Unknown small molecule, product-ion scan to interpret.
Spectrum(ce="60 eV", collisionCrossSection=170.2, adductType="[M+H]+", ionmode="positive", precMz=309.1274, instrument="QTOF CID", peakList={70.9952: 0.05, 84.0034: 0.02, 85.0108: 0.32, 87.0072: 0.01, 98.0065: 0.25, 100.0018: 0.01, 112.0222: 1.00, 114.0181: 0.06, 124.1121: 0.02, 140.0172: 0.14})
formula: C15H20N2O3S
groups: carboxylic acid, amide, pyrrolidine, thiazole
smiles: O=C(O)C1CC2CCCCC2N1C(=O)CCc1cscn1
